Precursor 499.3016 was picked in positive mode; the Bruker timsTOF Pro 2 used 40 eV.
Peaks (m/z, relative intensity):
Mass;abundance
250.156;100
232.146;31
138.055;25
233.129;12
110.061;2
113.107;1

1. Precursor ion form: [2M+H]+
2. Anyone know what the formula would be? C13H19N3O2
3. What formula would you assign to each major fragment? 250.156 C13H20N3O2+; 232.146 C13H18N3O+; 138.055 C7H8NO2+
4. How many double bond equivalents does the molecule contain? 6
5. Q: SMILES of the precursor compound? O=C(CCc1cc(C)on1)N1CC2CCC2(N)C1
6. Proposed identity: rac-1-[(1R,5S)-1-amino-3-azabicyclo[3.2.0]heptan-3-yl]-3-(5-methyl-1,2-oxazol-3-yl)propan-1-one
